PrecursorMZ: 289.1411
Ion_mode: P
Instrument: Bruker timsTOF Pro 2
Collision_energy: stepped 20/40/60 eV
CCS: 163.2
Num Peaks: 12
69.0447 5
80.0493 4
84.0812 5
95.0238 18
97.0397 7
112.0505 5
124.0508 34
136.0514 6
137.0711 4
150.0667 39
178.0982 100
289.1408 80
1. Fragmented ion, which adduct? [M+H]+
2. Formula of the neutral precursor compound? C13H16N6O2
3. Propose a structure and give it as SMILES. O=C(NC1CCCN(c2ncc[nH]c2=O)C1)c1cc[nH]n1
